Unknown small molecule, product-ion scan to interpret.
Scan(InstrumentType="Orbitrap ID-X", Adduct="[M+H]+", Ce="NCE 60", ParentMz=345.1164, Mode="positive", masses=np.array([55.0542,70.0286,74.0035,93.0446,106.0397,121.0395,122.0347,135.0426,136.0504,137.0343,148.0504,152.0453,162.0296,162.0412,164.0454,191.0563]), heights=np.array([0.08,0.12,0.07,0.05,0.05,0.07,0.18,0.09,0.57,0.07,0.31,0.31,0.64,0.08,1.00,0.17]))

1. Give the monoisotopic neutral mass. 344.1096
2. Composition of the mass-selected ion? C14H16F3N4O3+
3. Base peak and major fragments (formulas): 191.0563 C8H7N4O2+, 164.0454 C7H6N3O2+, 162.0296 C7H4N3O2+, 136.0504 C6H6N3O+, 135.0426 C6H5N3O+, 106.0397 C5H4N3+, 70.0286 C3H4NO+, 55.0542 C4H7+
4. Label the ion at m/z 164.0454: C7H6N3O2+
5. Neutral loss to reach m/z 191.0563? C6H9F3O
6. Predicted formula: C14H15F3N4O3
7. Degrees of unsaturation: 8
8. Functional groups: amide, pyridine, morpholine, imidazole, trifluoromethyl
9. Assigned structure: c1c(C(=O)N2CC(C(F)(F)F)OC(C)(C)C2)cnc2[nH]c(=O)[nH]c12
